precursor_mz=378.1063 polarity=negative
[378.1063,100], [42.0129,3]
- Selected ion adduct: [M-H]-
- Which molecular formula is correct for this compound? C16H21N5O2S2
- MS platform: Orbitrap ID-X
- CE: 20% (normalized)
